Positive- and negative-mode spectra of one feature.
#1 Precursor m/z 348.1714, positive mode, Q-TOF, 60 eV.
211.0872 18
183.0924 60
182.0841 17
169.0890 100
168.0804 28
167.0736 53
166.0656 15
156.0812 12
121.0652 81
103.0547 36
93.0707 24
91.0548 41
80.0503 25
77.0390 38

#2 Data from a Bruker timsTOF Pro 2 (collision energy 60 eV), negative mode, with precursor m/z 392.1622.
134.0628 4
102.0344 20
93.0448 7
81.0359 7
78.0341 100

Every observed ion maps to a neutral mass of 347.1641 from 348.1714 as [M+H]+; 347.1640 from 392.1622 as [M+HCOO]-.
1. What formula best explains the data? C21H21N3O2
2. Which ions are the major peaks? from the [M+HCOO]- precursor, 134.0628 C8H8NO-; 102.0344 C7H4N-; 93.0448 C5H5N2-; 81.0359 C5H5O-; 78.0341 C5H4N-
3. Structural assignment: O=C(NC1CCCc2occc21)NC(c1ccccc1)c1ccncc1
